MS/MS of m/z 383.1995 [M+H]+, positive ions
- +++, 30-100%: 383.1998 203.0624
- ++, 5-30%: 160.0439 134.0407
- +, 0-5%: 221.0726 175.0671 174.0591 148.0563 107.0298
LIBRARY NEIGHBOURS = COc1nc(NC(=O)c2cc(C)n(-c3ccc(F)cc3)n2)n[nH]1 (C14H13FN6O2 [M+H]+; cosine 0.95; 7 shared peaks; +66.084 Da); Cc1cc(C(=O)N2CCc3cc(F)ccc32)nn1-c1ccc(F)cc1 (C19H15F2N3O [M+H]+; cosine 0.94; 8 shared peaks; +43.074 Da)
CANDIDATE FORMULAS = C20H23FN6O (+1.3 ppm), C12H27FN8O3S (+3.0 ppm), C15H32ClN4O3P (+5.7 ppm), C11H27ClN10O3 (-8.9 ppm); 70 CHNOPSFCl formulas within 10 ppm
FORMULA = C20H23FN6O
FRAGMENTS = 203.0624 C11H8FN2O+; 160.0439 C9H5FN2+
NAME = 4-(5-ethyl-1H-1,2,4-triazol-3-yl)-1-[1-(4-fluorophenyl)-5-methyl-1H-pyrazole-3-carbonyl]piperidine
SMILES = CCc1nc(C2CCN(C(=O)c3cc(C)n(-c4ccc(F)cc4)n3)CC2)n[nH]1
INSTRUMENT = Bruker timsTOF Pro 2
COLLISION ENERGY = 20/40/60 eV combined
CCS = 189.9
